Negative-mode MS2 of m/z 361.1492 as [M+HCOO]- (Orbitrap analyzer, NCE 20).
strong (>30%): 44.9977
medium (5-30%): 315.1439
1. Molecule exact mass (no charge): 316.1511
2. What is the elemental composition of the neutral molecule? C14H19F3N4O
3. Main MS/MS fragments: 315.1439 C14H18F3N4O-
4. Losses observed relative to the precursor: CH2O2 (formic acid from the adduct) to 315.1439
5. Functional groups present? amide, pyrrolidine, pyrimidine, trifluoromethyl
6. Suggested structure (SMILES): CC(C)(C)NC(=O)C1CCN(c2cc(C(F)(F)F)ncn2)C1
